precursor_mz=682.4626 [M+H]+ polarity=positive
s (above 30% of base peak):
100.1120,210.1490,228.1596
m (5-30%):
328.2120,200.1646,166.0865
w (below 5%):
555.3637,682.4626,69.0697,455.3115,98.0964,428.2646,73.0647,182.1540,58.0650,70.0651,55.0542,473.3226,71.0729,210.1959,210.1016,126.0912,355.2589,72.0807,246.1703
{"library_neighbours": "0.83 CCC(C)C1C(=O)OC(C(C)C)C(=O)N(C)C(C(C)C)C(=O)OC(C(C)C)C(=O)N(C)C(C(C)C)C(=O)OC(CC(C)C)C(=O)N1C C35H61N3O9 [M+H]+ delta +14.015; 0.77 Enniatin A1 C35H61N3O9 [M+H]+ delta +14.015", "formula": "C36H63N3O9", "precursor_ion": "C36H64N3O9+", "class": "Peptidomimetics / Depsipeptides", "name": "Enniatin A", "smiles": "CCC(C)C1C(=O)OC(C(C)C)C(=O)N(C)C(C(C)CC)C(=O)OC(C(C)C)C(=O)N(C)C(C(C)CC)C(=O)OC(C(C)C)C(=O)N1C", "instrument": "Orbitrap ID-X", "collision_energy": "stepped or merged NCE 20/30/60"}
